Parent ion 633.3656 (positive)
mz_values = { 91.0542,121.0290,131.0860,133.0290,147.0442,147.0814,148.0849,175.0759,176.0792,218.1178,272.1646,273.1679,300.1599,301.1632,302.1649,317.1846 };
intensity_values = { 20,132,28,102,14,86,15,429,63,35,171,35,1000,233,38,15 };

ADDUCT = [2M+H]+
NEUTRAL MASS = 316.1787
FORMULA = C18H24N2O3
FRAGMENTS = 300.1599 C18H22NO3+; 272.1646 C17H22NO2+; 175.0759 C11H11O2+
NAME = N-(1-carbamoylcyclopentyl)-2-(cyclopropylmethoxy)-N-methylbenzamide
SMILES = CN(C(=O)c1ccccc1OCC1CC1)C1(C(N)=O)CCCC1
INSTRUMENT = Bruker timsTOF Pro 2
COLLISION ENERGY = stepped 20/40/60 eV
CCS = 236.0
